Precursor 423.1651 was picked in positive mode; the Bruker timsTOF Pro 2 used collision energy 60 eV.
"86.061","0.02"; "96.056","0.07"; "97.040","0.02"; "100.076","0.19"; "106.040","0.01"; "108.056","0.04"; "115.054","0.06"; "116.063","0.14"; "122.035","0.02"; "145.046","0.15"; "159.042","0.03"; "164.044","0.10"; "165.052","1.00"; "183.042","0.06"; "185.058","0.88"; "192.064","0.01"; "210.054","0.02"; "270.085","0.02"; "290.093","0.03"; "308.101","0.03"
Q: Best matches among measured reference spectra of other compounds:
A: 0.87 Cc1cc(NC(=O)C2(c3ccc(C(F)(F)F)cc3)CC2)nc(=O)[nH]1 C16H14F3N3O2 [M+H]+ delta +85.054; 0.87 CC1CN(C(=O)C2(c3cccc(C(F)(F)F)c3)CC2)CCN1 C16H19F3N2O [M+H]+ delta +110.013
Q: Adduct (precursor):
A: [M+H]+
Q: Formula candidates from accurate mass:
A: C15H27N4O8P (+2.8 ppm), C20H21F3N4O3 (+3.0 ppm), C20H29F3O2S2 (+4.1 ppm), C24H32Cl2S (-5.6 ppm); 192 CHNOPSFCl formulas within 10 ppm
Q: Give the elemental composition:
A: C20H21F3N4O3
Q: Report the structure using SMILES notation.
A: O=C(Cn1ccc(NC(=O)C2(c3cccc(C(F)(F)F)c3)CC2)n1)N1CCOCC1
